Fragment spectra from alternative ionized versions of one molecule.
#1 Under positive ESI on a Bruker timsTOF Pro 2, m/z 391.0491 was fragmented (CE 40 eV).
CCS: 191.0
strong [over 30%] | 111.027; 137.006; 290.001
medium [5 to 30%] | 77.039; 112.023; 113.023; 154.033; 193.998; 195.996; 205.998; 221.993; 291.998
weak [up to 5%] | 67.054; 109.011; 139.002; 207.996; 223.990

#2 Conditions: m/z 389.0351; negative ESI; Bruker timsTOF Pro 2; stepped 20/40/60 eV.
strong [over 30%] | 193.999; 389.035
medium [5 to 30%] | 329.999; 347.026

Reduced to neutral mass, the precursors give 390.0418 from 391.0491 as [M+H]+, 390.0424 from 389.0351 as [M-H]-.
Top-ranked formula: C16H14ClF3N2O2S
Formula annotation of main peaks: from the [M-H]- precursor, 347.026 C14H11ClF3N2OS-; 329.999 C14H8ClF3NOS-; 193.999 C7H4ClF3N-
Write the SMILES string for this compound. CC(=O)NC(CC(=O)Nc1ccc(Cl)c(C(F)(F)F)c1)c1cccs1
